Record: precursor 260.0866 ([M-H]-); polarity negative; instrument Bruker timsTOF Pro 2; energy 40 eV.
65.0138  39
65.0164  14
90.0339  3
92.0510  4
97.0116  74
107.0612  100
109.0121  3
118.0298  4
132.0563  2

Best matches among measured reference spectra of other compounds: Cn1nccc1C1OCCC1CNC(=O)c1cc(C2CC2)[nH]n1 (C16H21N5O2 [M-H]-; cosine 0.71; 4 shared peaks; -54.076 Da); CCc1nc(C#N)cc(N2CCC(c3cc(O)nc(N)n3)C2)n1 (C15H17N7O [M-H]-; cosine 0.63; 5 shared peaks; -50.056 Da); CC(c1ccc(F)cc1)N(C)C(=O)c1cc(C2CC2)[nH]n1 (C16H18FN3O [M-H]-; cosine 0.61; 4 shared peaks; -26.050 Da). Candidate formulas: C8H18F2NO4P (-1.1 ppm), C13H15N3OS (+1.1 ppm), C8H10F3N7 (-4.2 ppm), C15H16ClNO (+7.0 ppm), C14H16NO2P (+7.7 ppm); 23 CHNOPSFCl formulas within 10 ppm. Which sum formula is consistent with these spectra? C13H15N3OS. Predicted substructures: amide; thiophene; pyrazole. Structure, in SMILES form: [nH]1nc(C(=O)NCc2ccc(C)s2)cc1C1CC1.
